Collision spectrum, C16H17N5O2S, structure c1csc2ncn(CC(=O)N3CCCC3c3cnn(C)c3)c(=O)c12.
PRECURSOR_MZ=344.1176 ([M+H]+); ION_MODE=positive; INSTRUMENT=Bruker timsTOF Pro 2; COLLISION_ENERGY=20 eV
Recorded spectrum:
135.0912:4[C8H11N2+] 152.1190:21[C8H14N3+] 165.0126:7[C7H5N2OS+] 193.0071:100[C8H5N2O2S+] 195.0039:5 344.1190:3[C16H18N5O2S+]
